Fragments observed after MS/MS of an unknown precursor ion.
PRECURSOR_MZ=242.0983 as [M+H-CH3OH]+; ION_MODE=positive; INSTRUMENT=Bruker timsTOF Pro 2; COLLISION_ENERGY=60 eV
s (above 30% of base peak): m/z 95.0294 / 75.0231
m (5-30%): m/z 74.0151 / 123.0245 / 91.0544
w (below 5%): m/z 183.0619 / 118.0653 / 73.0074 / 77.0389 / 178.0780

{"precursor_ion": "C15H13FNO+", "formula": "C16H16FNO2", "groups": "amide; methoxy; benzene ring; aryl fluoride", "smiles": "COCc1cccc(CNC(=O)c2ccc(F)cc2)c1", "name": "4-fluoro-N-{[3-(methoxymethyl)phenyl]methyl}benzamide"}
